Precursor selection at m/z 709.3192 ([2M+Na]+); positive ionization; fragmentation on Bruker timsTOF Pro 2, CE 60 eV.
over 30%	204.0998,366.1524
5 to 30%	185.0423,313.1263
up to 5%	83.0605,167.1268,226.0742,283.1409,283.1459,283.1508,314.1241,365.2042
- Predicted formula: C17H21N5O3
- Formula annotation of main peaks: 204.0998 C10H15NNaO2+; 83.0605 C4H7N2+
- Count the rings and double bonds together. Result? 10
- Structural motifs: alcohol; methoxy; nitrile; urea; benzene ring; pyrazole
- Resolved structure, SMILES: C(CO)N(Cc1ccccc1OC)C(=O)Nc1ccn(CCC#N)n1
